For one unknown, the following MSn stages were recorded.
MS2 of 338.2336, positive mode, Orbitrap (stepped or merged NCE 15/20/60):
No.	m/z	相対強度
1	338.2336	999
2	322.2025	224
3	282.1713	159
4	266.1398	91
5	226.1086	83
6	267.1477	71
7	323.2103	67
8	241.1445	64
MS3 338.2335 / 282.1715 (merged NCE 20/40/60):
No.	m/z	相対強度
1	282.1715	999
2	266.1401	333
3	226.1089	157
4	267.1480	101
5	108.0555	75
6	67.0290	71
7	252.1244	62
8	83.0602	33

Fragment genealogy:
C20H28N5+, minus C4H8 gives C16H20N5+
1. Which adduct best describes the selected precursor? [M+H]+
2. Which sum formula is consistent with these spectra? C20H27N5
3. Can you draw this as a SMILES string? CCCCNc1cc(C)nc2nc(-c3ccc(C(C)(C)C)cc3)nn12
4. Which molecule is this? N-butyl-2-(4-tert-butylphenyl)-5-methyl-[1,2,4]triazolo[1,5-a]pyrimidin-7-amine
